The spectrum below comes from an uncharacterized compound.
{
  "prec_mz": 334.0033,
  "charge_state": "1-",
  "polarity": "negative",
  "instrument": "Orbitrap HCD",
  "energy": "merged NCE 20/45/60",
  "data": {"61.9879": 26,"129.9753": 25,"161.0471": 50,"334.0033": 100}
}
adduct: [M-H]-
formula: C16H11Cl2NO3
smiles: O=C1CCC(=O)N1c1ccc(Oc2ccc(Cl)cc2Cl)cc1
name: 1-[4-(2,4-dichlorophenoxy)phenyl]pyrrolidine-2,5-dione
